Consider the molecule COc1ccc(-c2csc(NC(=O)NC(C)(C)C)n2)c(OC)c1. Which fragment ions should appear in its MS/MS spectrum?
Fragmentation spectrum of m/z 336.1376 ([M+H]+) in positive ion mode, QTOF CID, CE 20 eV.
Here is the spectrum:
<mass_to_charge>237.0698 239.0669 263.0493 280.0754 336.1375</mass_to_charge>
<intensity>100 6 9 8 16</intensity>
Collision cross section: 181.6
